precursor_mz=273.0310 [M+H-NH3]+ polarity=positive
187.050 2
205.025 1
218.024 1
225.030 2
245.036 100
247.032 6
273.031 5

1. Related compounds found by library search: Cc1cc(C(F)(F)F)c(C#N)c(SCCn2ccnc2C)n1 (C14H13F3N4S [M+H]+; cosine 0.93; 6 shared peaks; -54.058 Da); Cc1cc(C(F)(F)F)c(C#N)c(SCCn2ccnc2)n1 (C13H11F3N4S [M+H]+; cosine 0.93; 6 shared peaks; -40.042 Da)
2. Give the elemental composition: C11H10F3N3OS
3. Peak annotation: 245.036 C10H8F3N2S+
4. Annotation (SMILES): c1(C#N)c(C(F)(F)F)cc(C)nc1SC(C)C(N)=O
5. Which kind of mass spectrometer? Bruker timsTOF Pro 2
6. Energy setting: 20 eV
7. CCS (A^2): 148.8
